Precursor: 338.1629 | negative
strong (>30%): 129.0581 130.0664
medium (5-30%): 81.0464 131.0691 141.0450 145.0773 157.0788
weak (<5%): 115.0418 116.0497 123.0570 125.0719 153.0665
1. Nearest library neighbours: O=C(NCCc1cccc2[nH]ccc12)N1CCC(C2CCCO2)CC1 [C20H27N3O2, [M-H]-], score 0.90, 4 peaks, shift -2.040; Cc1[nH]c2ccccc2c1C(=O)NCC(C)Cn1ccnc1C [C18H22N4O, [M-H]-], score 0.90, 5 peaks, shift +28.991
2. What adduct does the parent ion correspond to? [M-H]-
3. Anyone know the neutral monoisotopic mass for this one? 339.1695
4. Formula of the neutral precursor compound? C18H21N5O2
5. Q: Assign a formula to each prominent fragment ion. 157.0788 C10H9N2-, 145.0773 C9H9N2-, 141.0450 C9H5N2-, 130.0664 C9H8N-, 129.0581 C9H7N-, 81.0464 C4H5N2-
6. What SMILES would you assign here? CC(=O)NC1(c2nc(C)no2)CCN(Cc2cccc3cc[nH]c23)C1
7. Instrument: Bruker timsTOF Pro 2
8. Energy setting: 60 eV
9. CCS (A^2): 180.3
